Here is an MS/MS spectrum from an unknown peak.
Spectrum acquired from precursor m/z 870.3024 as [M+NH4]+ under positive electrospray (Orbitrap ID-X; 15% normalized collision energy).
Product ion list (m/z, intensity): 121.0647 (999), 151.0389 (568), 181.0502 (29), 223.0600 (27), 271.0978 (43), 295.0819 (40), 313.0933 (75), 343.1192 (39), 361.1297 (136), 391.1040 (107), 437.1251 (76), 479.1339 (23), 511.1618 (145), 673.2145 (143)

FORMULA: C39H48O21
GROUPS: ester; phenol; alcohol; methoxy; glycoside; benzene ring
SMILES: OCC1OC(OC2OC=C(C(=O)OC)C(CC(=O)OCCc3ccc(O)cc3)C2=CCOC(=O)c2ccc(OC3OC(CO)C(O)C(O)C3O)c(OC)c2)C(O)C(O)C1O
